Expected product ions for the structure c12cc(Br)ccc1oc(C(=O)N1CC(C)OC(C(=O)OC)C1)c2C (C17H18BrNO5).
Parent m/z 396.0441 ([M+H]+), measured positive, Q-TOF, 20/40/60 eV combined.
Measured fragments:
+++ (> 30 %): 236.9551 [C10H6BrO2+] | ++ (5–30 %): 102.0469 [C8H6+],158.0817 [C7H12NO3+],180.9650 [C8H6Br+],336.0235 [C15H15BrNO3+],396.0448 [C17H19BrNO5+] | + (≤ 5 %): 338.0055 [C14H13BrNO4+]
CCS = 183.6
